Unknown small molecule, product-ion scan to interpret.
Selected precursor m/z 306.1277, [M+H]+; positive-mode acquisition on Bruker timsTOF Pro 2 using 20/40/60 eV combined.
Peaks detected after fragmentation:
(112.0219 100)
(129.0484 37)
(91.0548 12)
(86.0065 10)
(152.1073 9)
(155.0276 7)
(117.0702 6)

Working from [M+H]+: M = 306.1277 - 1.0073 = 305.1204 Da.
How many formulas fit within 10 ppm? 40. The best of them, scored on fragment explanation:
C12H20FN3O3S -1.7 ppm, 100%
C15H19N3O2S +2.1 ppm, 100%
C8H16FN9OS +7.1 ppm, 100%
C12H23N3O2S2 -9.0 ppm, 97%
Coverage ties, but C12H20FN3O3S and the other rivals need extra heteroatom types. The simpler C15H19N3O2S is right (+2.1 ppm; RDBE 8).
Explained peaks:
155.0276 C6H7N2OS+, loss of C9H13NO
152.1073 C9H14NO+, loss of C6H6N2OS
129.0484 C5H9N2S+, loss of C10H11NO2
117.0702 C9H9+, loss of C6H11N3O2S
112.0219 C5H6NS+, loss of C10H14N2O2
91.0548 C7H7+, loss of C8H13N3O2S; benzyl/tropylium
86.0065 C3H4NS+, loss of C12H16N2O2
Result: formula C15H19N3O2S, SMILES n1ccsc1C(C)NC(=O)NC(CO)Cc1ccccc1
